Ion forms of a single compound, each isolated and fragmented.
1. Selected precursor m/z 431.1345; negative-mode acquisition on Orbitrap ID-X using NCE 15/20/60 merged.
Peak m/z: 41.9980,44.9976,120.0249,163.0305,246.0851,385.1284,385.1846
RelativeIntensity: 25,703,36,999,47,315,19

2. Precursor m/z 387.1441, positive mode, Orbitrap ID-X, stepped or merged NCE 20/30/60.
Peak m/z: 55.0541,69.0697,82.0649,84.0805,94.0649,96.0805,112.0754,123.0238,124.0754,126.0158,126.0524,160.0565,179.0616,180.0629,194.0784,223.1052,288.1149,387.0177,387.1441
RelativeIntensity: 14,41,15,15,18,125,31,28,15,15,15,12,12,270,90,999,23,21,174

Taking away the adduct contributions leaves 386.1363 from 431.1345 as [M+HCOO]-; 386.1368 from 387.1441 as [M+H]+.
Formula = C17H18F4N4O2
Fragments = from the [M+H]+ precursor, 223.1052 C9H14F3N2O+; 194.0784 C8H11F3NO+; 180.0629 C7H9F3NO+; 96.0805 C6H10N+; 69.0697 C5H9+
Smiles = O=C(NCC(F)(F)F)C1CCN(Cc2noc(-c3ccc(F)cc3)n2)CC1
